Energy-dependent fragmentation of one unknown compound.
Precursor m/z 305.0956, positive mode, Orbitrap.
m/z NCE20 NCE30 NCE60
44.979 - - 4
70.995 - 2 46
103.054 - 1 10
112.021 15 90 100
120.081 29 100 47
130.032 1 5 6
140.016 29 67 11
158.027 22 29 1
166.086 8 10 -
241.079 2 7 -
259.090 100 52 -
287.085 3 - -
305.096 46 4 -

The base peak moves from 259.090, C14H15N2OS+, at the lowest energy to 112.021, C5H6NS+, at the highest.
Adduct	[M+H]+
Fragments	259.090 C14H15N2OS+, 166.086 C9H12NO2+, 140.016 C6H6NOS+, 120.081 C8H10N+, 112.021 C5H6NS+
Formula	C15H16N2O3S
Class	Carboxylic acids and derivatives / Amino acids, peptides, and analogues
Smiles	Cc1nc(CC(=O)NC(Cc2ccccc2)C(=O)O)cs1
Name	EiM08-15093
